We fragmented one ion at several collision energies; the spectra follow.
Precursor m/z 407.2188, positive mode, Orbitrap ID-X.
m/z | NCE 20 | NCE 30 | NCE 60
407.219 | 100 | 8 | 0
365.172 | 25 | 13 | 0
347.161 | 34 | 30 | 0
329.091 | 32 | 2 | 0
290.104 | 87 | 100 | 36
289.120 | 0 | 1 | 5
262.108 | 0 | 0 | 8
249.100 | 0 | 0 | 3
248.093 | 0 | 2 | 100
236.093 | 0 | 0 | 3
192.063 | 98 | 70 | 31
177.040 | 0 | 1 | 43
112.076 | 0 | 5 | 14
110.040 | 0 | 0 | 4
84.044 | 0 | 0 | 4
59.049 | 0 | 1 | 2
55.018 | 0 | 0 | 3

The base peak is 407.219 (C22H27N6O2+) when the collision energy is low and 248.093 (C14H10N5+) when it is high.
Q: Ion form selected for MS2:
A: [M+H]+
Q: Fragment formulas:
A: 365.172 C19H21N6O2+, 347.161 C19H19N6O+, 290.104 C16H12N5O+, 248.093 C14H10N5+, 112.076 C6H10NO+
Q: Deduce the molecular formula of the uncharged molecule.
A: C22H26N6O2
Q: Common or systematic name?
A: N-(3-isopropoxypropyl)-3-(9-phenylpyrazolo[1,5-a][1,2,4]triazolo[3,4-c]pyrazin-3-yl)propanamide
Q: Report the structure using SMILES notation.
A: CC(C)OCCCNC(=O)CCc1nnc2c3cc(-c4ccccc4)nn3ccn12
